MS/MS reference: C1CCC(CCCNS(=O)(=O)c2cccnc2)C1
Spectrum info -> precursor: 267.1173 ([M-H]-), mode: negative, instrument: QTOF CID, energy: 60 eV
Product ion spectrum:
Small [<5%] | 96.998 [C4H3NS-]
Medium [5-30%] | 141.997 [C5H4NO2S-] 63.963 [O2S-] 64.971 [HO2S-] 93.048 94.030
Large [>30%] | 78.036 [C5H4N-]
